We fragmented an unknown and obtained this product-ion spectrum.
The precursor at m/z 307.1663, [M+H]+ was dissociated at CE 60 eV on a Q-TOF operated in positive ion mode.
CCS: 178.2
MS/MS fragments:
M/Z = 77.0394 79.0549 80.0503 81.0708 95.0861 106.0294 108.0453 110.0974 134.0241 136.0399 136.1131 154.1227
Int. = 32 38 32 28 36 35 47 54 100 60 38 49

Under [M+H]+, neutral M equals 307.1663 - 1.0073 = 306.1590 Da.
Q: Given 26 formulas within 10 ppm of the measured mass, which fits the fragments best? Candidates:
C16H22N2O4 +3.5 ppm, 100%
C14H19FN6O -4.6 ppm, 100%
C16H23ClN4 -6.9 ppm, 71%
Coverage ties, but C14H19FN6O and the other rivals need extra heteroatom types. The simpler C16H22N2O4 is right (+3.5 ppm; RDBE 7).
The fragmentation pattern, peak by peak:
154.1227 C9H16NO+, loss of C7H7NO3
136.1131 C9H14N+, loss of C7H9NO4
136.0399 C7H6NO2+, loss of C9H17NO2
134.0241 C7H4NO2+, loss of C9H19NO2
110.0974 C7H12N+, loss of C9H11NO4
108.0453 C6H6NO+, loss of C10H17NO3
79.0549 C6H7+, loss of C10H16N2O4
For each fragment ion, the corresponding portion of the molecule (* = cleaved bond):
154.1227 *C(=O)CCC1CCCCN1C
110.0974 *CC1CCCCN1C
108.0453 *Nc1ccc(O)c(*)c1
The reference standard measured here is 2-hydroxy-5-[3-(1-methylpiperidin-2-yl)propanamido]benzoic acid, C16H22N2O4, CN1CCCCC1CCC(=O)Nc1ccc(O)c(C(=O)O)c1.
Similar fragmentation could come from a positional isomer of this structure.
